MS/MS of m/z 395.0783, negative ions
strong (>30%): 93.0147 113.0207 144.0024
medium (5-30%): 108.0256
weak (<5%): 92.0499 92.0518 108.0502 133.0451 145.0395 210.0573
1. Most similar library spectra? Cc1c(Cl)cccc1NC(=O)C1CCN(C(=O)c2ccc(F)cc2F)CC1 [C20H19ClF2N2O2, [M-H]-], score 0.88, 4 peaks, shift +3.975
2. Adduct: [M-H]-
3. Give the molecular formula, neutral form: C19H16ClF3N2O2
4. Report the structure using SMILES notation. c1c(F)ccc(NC(=O)C2CCN(C(=O)c3ccc(F)cc3F)CC2)c1Cl
5. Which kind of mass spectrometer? Bruker timsTOF Pro 2
6. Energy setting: 60 eV
7. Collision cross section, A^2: 190.5
